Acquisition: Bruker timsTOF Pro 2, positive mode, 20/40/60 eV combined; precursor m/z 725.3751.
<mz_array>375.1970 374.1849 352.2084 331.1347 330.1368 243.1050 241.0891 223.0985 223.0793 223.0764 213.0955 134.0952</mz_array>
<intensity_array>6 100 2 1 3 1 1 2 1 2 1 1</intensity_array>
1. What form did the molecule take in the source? [2M+Na]+
2. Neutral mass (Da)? 351.1947
3. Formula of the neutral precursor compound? C21H25N3O2
4. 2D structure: c1(CN2CCC(NC(=O)C(c3ccccc3)N(C)C)C2=O)ccccc1
